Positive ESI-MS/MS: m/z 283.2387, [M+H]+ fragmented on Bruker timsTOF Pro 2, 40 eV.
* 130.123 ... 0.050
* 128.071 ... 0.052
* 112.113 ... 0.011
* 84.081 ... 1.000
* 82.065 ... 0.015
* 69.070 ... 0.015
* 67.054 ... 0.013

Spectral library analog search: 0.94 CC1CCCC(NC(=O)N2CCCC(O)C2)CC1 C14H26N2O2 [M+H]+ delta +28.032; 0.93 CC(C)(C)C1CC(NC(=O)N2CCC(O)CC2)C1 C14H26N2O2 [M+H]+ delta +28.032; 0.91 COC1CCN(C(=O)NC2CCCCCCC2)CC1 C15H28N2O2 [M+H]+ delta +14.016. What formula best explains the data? C16H30N2O2. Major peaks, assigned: 130.123 C7H16NO+, 128.071 C6H10NO2+, 84.081 C5H10N+. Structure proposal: C1CC(OCC)CN(C(=O)NCC2CCCC(C)C2)C1.
